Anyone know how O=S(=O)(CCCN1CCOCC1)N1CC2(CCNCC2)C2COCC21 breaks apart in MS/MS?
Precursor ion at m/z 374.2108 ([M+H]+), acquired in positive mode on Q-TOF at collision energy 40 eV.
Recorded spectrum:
287.1434;3 = C13H23N2O3S+ | 192.0695;100 = C7H14NO3S+ | 183.1503;3 = C10H19N2O+ | 144.1023;2 | 126.0916;6 = C7H12NO+ | 100.0762;26 = C5H10NO+
